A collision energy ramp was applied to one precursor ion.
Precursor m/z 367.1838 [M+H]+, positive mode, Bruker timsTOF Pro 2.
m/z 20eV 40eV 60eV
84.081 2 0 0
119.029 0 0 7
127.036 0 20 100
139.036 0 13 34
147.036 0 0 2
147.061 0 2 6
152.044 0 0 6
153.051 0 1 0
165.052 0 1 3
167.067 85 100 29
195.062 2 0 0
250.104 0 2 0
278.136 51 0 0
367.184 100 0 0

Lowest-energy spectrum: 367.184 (C19H25F2N2O3+) on top. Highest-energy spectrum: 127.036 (C7H5F2+) on top.
Main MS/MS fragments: 278.136 C16H18F2NO+; 167.067 C10H9F2+; 139.036 C8H5F2+; 127.036 C7H5F2+
What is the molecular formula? C19H24F2N2O3
Candidate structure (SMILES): CN(CC(=O)O)C1CCN(C(=O)C2(c3ccc(F)cc3F)CCC2)CC1
